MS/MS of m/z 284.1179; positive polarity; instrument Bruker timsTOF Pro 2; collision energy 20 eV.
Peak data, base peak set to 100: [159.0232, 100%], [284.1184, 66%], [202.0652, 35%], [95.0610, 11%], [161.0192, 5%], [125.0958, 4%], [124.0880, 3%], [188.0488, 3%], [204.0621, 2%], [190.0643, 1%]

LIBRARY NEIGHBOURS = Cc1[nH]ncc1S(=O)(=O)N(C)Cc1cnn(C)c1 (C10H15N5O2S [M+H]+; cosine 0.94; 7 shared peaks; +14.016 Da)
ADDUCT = [M+H]+
CANDIDATE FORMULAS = C11H17N5O2S (+1.2 ppm), C8H18FN5O3S (-2.9 ppm), C9H19FN3O4P (+3.2 ppm), C13H15F2N3O2 (-9.2 ppm), C8H19Cl2N7 (+9.6 ppm); 22 CHNOPSFCl formulas within 10 ppm
FORMULA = C11H17N5O2S
PRECURSOR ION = C11H18N5O2S+
FRAGMENTS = 202.0652 C7H12N3O2S+; 159.0232 C5H7N2O2S+; 95.0610 C5H7N2+
SMILES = Cc1n[nH]c(C)c1S(=O)(=O)N(C)Cc1cnn(C)c1
